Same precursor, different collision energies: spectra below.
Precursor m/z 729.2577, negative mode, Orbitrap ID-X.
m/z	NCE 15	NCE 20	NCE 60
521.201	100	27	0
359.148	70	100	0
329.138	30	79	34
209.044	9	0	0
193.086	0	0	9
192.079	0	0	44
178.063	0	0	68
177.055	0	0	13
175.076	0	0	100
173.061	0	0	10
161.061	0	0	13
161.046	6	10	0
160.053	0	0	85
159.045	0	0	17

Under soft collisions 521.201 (C26H33O11-) leads; under hard collisions 175.076 (C11H11O2-) leads.
Precursor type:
[M+HCOO]-
Top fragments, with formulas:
521.201 C26H33O11-; 192.079 C11H12O3-; 178.063 C10H10O3-; 177.055 C10H9O3-; 175.076 C11H11O2-; 173.061 C11H9O2-; 161.061 C10H9O2-; 160.053 C10H8O2-
Provide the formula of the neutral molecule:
C32H44O16
Class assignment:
Lignans, neolignans and related compounds > Lignan glycosides
Propose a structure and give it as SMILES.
COc1cc(CC2COC(c3ccc(OC4OC(CO)C(O)C(O)C4O)c(OC)c3)C2CO)ccc1OC1OC(CO)C(O)C(O)C1O
Title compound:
Clemastanin B
Literature-reported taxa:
Sedum sarmentosum
